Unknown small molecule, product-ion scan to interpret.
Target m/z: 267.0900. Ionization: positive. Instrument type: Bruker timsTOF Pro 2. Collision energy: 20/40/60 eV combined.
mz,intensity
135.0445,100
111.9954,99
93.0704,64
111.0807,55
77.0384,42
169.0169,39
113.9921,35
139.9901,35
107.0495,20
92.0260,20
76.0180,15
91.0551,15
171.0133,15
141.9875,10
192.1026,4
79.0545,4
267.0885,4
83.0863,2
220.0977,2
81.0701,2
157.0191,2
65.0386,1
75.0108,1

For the [M+H-H2O]+ case the neutral comes to 267.0900 + 17.0033 = 284.0933 Da.
31 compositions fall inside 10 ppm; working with C13H17ClN2O3 (+1.8 ppm; RDBE 6).
The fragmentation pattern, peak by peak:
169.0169 C7H6ClN2O+, loss of C6H10O
139.9901 C6H3ClNO+, loss of C7H13NO
135.0445 C8H7O2+, loss of C5H9ClN2
111.9954 C5H3ClN+, loss of C8H13NO2
111.0807 C7H11O+, loss of C6H5ClN2O
107.0495 C7H7O+, loss of C6H9ClN2O
93.0704 C7H9+, loss of C6H7ClN2O2
77.0384 C6H5+, loss of C7H11ClN2O2
76.0180 C5H2N+, loss of C8H14ClNO2
Substructure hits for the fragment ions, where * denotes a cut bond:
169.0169 *CNC(=O)c1ccc(Cl)cn1
139.9901 *C(=O)c1ccc(Cl)cn1
111.9954 *c1ccc(Cl)cn1
111.0807 *CC(CC(C)C)C(*)=O
The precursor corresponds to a C13H17ClN2O3 species with structure CC(C)CC(CNC(=O)c1ccc(Cl)cn1)C(=O)O.
